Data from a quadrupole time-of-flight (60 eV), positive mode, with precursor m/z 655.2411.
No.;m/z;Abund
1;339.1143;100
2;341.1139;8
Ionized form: [2M+Na]+
Give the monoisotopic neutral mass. 316.1257
What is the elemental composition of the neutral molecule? C14H21FN2O3S
